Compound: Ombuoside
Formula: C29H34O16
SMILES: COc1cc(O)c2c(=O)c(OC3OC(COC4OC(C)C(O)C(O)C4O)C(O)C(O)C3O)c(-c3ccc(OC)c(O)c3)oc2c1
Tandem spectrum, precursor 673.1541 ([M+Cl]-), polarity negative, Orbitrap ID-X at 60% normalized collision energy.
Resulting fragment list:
dominant, above 30% of base peak: 299.0186	314.0421
intermediate, 5-30%: 271.0240
minor, below 5%: 329.0647
